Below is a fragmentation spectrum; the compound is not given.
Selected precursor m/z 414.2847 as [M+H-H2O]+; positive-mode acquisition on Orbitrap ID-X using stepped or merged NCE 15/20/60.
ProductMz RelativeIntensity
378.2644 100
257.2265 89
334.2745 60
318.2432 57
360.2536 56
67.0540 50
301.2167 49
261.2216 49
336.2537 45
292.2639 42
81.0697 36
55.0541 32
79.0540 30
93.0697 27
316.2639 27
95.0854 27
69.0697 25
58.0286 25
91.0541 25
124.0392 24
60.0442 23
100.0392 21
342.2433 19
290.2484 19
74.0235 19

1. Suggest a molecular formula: C22H41NO7
2. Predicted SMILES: OC(C(O)C=CCCCCCCC(O)CCCCCC)C(O)C(NC(C)=O)C(=O)O
3. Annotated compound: Sphingofungin D
4. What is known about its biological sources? Aspergillus fumigatus
